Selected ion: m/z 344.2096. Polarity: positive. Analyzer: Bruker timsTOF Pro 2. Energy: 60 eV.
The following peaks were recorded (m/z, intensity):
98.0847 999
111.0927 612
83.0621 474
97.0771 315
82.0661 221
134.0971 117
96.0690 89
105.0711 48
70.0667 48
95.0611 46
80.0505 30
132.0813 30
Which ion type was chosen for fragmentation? [M+H]+. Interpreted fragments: 111.0927 C6H11N2+, 98.0847 C5H10N2+, 83.0621 C4H7N2+. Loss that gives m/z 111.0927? C12H15N3O2. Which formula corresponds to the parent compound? C18H25N5O2. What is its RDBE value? 9. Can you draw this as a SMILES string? Cc1nc(CN2CCN(CC(=O)Nc3c(C)cccc3C)CC2)no1.
